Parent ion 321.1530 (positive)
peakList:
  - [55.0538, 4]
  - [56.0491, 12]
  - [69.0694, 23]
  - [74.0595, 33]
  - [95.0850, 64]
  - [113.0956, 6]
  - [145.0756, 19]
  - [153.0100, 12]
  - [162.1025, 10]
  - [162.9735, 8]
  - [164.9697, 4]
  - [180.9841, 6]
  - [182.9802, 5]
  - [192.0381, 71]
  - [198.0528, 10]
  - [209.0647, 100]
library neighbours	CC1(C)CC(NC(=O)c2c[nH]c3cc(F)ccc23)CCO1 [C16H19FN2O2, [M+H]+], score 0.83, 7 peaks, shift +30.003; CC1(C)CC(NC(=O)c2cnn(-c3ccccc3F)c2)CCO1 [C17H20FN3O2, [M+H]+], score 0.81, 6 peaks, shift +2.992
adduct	[M+H]+
candidate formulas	C15H25FO4S (-0.1 ppm), C13H19F3N4O2 (-0.9 ppm), C16H18F2N4O (+2.7 ppm), C18H24O3S (+3.5 ppm), C8H22F2N6O3S (+4.7 ppm); 17 CHNOPSFCl formulas within 5 ppm
formula	C13H19F3N4O2
smiles	CC1(C)CC(NC(=O)Nc2ccn(CC(F)(F)F)n2)CCO1
instrument	Orbitrap ID-X
collision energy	NCE 30
